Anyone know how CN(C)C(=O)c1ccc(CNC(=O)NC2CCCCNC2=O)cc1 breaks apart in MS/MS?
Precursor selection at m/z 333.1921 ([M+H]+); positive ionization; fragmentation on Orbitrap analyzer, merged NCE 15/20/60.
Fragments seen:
strong (>30%): 129.102 [C6H13N2O+] 84.080 [C5H10N+]
medium (5-30%): 179.118 [C10H15N2O+]
weak (<5%): 56.049 [C3H6N+]
